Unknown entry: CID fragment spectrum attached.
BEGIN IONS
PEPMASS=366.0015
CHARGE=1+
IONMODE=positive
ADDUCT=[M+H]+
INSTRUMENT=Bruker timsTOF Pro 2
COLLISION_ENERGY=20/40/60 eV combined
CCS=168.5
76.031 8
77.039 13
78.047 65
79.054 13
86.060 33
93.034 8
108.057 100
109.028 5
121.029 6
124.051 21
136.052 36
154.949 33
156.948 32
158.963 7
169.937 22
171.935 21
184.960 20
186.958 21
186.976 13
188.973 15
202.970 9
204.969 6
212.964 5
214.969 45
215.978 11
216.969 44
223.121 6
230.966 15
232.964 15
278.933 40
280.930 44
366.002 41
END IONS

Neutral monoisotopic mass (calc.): 364.9933
PRECURSOR_FORMULA: C12H17BrNO5S+
Major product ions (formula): 278.933 C8H8BrO4S+; 214.969 C8H8BrO2+; 184.960 C7H6BrO+; 169.937 C6H3BrO+; 154.949 C6H4Br+; 136.052 C8H8O2+; 108.057 C7H8O+; 86.060 C4H8NO+
Interpret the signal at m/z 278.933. C8H8BrO4S+
Which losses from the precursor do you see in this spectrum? C4H9NO (morpholine) to 278.933
Diagnostic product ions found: 77.039 = phenyl
So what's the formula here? C12H16BrNO5S
Unsaturation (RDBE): 5
Predicted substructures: methoxy; sulfonamide; benzene ring; morpholine; aryl bromide
Write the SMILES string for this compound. COc1cc(S(=O)(=O)N2CCOCC2)c(OC)cc1Br
